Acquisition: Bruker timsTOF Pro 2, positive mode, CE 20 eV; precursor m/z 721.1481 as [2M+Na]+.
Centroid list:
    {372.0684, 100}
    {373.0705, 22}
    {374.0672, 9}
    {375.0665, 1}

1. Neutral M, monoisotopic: 349.0784
2. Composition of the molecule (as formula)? C17H16FNO4S
